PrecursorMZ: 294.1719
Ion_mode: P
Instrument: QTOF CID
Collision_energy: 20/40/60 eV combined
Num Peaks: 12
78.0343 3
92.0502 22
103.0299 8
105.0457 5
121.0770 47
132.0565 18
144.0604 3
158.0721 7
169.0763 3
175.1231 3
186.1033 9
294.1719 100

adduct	[M+H]+
formula	C17H19N5
groups	aniline nitrogen; nitrile; pyridine; pyrrolidine
smiles	c1(C#N)cccnc1N1CCC(CNc2cccc(C)n2)C1
